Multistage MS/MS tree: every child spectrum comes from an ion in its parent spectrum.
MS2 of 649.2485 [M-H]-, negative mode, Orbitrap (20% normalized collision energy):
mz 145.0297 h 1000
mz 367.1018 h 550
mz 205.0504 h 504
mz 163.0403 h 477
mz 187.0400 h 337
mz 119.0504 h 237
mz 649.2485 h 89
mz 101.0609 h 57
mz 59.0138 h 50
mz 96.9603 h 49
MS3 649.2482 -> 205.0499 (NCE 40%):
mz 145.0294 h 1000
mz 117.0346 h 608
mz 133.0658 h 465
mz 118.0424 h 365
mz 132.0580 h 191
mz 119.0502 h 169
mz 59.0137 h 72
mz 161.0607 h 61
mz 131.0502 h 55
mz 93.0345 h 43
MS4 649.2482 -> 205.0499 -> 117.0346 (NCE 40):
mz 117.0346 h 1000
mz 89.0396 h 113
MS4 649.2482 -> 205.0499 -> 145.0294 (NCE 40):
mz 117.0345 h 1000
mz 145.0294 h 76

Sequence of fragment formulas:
C32H41O14- -(C21H32O10)-> C11H9O4- -(C3H4O3)-> C8H5O-
C32H41O14- -(C21H32O10)-> C11H9O4- -(C2H4O2)-> C9H5O2-
{"formula": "C32H42O14", "class": "Terpene glycosides", "smiles": "c1cc(C=CC(=O)OC2C(OCC3=COC(OC(=O)CC(C)C)C4C3CCC4(O)COC(C)=O)OC(CO)C(O)C2O)ccc1O"}
